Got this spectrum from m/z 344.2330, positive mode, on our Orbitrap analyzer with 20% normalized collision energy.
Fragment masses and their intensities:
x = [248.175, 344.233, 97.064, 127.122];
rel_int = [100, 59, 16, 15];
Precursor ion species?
[M+H]+
Candidate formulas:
C20H29N3O2 (-0.7 ppm), C15H29F4N3O (+3.1 ppm), C15H32F3N3S (-3.4 ppm), C17H30FN3O3 (-4.1 ppm); 11 CHNOPSFCl formulas within 5 ppm
Formula:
C20H29N3O2
Formula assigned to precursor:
C20H30N3O2+
Can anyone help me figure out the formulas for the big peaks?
248.175 C14H22N3O+; 97.064 C6H9O+
Top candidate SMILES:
CC1(C)CC1C(=O)N1CCC(c2nccc(C3CCOCC3)n2)CC1
